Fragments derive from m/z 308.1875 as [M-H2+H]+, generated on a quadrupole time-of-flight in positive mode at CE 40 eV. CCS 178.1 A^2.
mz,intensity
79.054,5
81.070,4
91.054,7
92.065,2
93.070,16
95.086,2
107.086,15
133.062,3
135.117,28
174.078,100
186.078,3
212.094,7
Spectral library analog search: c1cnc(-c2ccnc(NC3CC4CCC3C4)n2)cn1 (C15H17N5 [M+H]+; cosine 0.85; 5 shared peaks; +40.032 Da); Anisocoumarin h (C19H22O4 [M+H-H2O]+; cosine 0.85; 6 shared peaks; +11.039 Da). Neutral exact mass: 309.1953. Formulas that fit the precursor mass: C15H32FNS2 (-0.5 ppm), C18H23N5 (+1.7 ppm), C14H29ClFN3O (-7.9 ppm); 15 CHNOPSFCl formulas within 10 ppm. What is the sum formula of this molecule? C18H23N5. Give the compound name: N-(decahydronaphthalen-2-yl)-4-(pyrazin-2-yl)pyrimidin-2-amine. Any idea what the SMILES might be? c1cnc(-c2ccnc(NC3CCC4CCCCC4C3)n2)cn1.
